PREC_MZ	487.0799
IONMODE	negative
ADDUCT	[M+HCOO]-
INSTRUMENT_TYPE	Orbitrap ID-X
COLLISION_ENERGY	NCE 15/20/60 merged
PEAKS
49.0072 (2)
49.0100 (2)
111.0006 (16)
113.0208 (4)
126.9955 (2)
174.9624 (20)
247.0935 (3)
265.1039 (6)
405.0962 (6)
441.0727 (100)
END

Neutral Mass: 442.0817
Fragments: 441.0727 C21H20ClF2O4S-, 405.0962 C21H19F2O4S-, 174.9624 C6H4ClO2S-, 113.0208 C6H3F2-, 111.0006 C6H4Cl-
Neutral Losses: CH2O2 (formic acid from the adduct) to 441.0727
Formula: C21H21ClF2O4S
Groups: carboxylic acid; benzene ring; aryl fluoride; aryl chloride
Smiles: c1(Cl)ccc(S(=O)(=O)C2(c3cc(F)ccc3F)CCC(CCC(=O)O)CC2)cc1
